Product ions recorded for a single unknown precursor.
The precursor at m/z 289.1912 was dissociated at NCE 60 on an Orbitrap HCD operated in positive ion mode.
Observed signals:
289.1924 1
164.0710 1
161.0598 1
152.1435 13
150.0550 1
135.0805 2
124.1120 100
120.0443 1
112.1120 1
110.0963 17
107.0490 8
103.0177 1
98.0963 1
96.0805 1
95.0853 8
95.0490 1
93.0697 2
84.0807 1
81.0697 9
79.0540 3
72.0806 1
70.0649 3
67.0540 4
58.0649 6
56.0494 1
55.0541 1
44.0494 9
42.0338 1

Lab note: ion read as [M+H]+, so M = 289.1912 - 1.0073 = 288.1839 Da.
How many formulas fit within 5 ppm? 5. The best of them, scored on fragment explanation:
C17H24N2O2 +0.5 ppm, 100%
C10H24N8S -1.9 ppm, 94%
C14H25FN2O3 -3.5 ppm, 93%
C12H25ClN6 +3.5 ppm, 93%
m/z 107.0490 unexplained by C10H24N8S; explained by C17H24N2O2 as C7H7O+.
Of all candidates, C17H24N2O2 explains the product ions best (+0.5 ppm, RDBE 7).
Breaking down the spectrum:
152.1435 C10H18N+, loss of C7H7NO2
124.1120 C8H14N+, loss of C9H11NO2
110.0963 C7H12N+, loss of C10H13NO2
81.0697 C6H9+, loss of C11H16N2O2
44.0494 C2H6N+, loss of C15H19NO2
Matched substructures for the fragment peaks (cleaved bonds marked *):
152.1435 *CCCN1CC2CCCC2C1
124.1120 *CN1CC2CCCC2C1
110.0963 *N1CC2CCCC2C1
The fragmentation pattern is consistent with NC(=O)c1ccc(OCCCN2CC3CCCC3C2)cc1, formula C17H24N2O2.
